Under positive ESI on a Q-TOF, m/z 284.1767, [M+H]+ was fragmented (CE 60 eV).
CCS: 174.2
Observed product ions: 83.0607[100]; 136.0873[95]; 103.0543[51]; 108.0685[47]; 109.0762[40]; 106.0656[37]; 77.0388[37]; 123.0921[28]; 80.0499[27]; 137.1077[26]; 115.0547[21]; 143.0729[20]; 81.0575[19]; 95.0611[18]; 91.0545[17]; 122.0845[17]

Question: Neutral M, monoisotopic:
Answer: 283.1685
Question: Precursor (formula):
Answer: C17H22N3O+
Question: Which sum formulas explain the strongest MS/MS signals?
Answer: 136.0873 C7H10N3+; 115.0547 C9H7+; 109.0762 C6H9N2+; 108.0685 C6H8N2+; 106.0656 C7H8N+; 103.0543 C8H7+; 80.0499 C5H6N+; 77.0388 C6H5+
Question: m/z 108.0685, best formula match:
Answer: C6H8N2+
Question: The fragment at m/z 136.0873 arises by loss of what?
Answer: C10H12O
Question: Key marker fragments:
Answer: 91.0545 = benzyl/tropylium, 77.0388 = phenyl
Question: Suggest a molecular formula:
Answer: C17H21N3O
Question: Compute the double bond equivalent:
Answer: 9
Question: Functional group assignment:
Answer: aniline nitrogen; benzene ring; morpholine; pyrimidine
Question: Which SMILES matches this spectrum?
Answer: Cc1cc(N2CC(C)OC(c3ccccc3)C2)nc(C)n1
